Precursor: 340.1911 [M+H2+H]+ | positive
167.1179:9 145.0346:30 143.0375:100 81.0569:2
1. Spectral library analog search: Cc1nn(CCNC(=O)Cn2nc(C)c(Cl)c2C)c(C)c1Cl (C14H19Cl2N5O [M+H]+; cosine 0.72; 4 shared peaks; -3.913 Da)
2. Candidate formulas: C19H25F2NS (+1.8 ppm), C9H23F4N7S (+3.0 ppm), C13H27N3O5S (+3.1 ppm), C16H24ClN5O (+3.7 ppm), C15H28ClNO5 (+7.6 ppm); 37 CHNOPSFCl formulas within 10 ppm
3. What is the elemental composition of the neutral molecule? C16H24ClN5O
4. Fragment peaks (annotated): 167.1179 C9H15N2O+, 143.0375 C6H8ClN2+
5. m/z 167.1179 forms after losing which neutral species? C7H12ClN3
6. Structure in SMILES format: CCn1nccc1C1OCCC1CNCc1nn(C)c(C)c1Cl
7. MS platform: Bruker timsTOF Pro 2
8. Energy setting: 40 eV
9. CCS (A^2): 177.4
